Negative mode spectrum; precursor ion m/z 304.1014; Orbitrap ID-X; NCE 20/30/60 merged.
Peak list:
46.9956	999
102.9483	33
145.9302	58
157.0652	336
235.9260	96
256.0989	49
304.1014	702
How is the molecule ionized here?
[M-H]-
Neutral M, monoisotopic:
305.1086
MolecularFormula:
C16H19NO3S
Major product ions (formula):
256.0989 C15H14NO3-; 157.0652 C11H9O-; 46.9956 CH3S-
How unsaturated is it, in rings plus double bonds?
8
Library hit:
N-[(5-phenylfuran-2-yl)methyl]methionine
Which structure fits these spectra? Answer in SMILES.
CSCCC(NCc1ccc(-c2ccccc2)o1)C(=O)O
